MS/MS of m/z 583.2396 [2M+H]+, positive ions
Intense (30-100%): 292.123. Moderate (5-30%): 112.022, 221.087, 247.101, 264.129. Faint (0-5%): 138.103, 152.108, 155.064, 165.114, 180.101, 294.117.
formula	C13H17N5OS
fragments	292.123 C13H18N5OS+; 264.129 C12H18N5S+; 247.101 C12H15N4S+; 165.114 C8H13N4+; 155.064 C7H11N2S+; 138.103 C7H12N3+; 112.022 C5H6NS+
smiles	O=C1CN(Cc2csc(C)n2)CCN1c1cnn(C)c1
name	4-[(2-methyl-1,3-thiazol-4-yl)methyl]-1-(1-methyl-1H-pyrazol-4-yl)piperazin-2-one
instrument	Bruker timsTOF Pro 2
collision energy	20/40/60 eV combined
ccs	230.7
